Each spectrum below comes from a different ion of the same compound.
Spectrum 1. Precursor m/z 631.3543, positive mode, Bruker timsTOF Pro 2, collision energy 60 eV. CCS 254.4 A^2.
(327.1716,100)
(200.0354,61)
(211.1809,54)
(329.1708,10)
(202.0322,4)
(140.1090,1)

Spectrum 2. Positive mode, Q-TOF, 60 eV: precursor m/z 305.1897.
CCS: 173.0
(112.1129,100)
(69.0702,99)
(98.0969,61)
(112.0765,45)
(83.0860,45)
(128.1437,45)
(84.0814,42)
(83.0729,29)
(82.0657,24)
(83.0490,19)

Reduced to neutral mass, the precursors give 304.1825 from 631.3543 as [2M+Na]+; 304.1824 from 305.1897 as [M+H]+.
Formula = C14H28N2O3S
Fragments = from the [M+H]+ precursor, 112.1129 C7H14N+, 112.0765 C6H10NO+, 98.0969 C6H12N+, 83.0860 C6H11+, 69.0702 C5H9+
Smiles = CCS(=O)(=O)CC(C)NC(=O)N1CCC(C(C)C)CC1
